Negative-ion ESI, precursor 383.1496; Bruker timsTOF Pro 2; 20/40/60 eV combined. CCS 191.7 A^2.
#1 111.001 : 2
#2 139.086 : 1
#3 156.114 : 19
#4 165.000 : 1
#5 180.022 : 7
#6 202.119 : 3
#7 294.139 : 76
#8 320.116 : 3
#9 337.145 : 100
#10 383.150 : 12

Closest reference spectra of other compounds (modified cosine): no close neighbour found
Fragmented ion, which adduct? [M+HCOO]-
Determine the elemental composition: C16H23ClN4O2
Can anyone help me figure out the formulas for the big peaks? 337.145 C16H22ClN4O2-; 320.116 C16H19ClN3O2-; 294.139 C15H21ClN3O-; 180.022 C9H7ClNO-; 156.114 C7H14N3O-
Anyone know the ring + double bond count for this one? 7
Canonical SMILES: CC(NC(=O)N1CCCC(CNC(N)=O)C1)c1cccc(Cl)c1
